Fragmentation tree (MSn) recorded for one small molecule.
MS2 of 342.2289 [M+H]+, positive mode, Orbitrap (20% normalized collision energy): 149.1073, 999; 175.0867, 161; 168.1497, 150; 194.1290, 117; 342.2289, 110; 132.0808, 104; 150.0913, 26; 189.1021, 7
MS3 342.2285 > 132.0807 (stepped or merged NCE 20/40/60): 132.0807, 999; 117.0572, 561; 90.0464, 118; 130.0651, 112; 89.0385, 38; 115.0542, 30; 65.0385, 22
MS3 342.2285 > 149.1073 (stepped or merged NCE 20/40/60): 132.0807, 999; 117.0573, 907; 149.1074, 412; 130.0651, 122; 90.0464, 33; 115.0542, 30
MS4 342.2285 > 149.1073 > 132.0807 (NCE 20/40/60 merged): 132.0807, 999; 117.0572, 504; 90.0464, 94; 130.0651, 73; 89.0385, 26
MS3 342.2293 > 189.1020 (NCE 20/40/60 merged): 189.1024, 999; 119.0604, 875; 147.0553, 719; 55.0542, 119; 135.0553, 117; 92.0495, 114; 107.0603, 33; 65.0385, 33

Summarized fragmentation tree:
C19H28N5O+ -(C10H18N4O)-> C9H10N+
C19H28N5O+ -(C10H15N3O)-> C9H13N2+ -(H3N)-> C9H10N+
1. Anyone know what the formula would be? C19H27N5O
2. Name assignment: 3-[5-ethyl-1-(2-methylpropyl)-1H-pyrazol-4-yl]-1-[(8S)-5,6,7,8-tetrahydroquinolin-8-yl]urea
3. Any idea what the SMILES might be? CCc1c(NC(=O)NC2CCCc3cccnc32)cnn1CC(C)C
